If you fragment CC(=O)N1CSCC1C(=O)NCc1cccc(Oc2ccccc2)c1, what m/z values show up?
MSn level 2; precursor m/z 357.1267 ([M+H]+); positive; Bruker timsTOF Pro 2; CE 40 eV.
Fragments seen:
# M/Z,I(rel) (%),assignment
183.0807,55,C13H11O+
168.0573,4,C12H8O+
165.0701,4,C13H9+
158.0273,2,C6H8NO2S+
155.0858,5,C12H11+
153.0701,2,C12H9+
130.0326,12,C5H8NOS+
88.0221,100,C3H6NS+
CCS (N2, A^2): 182.7
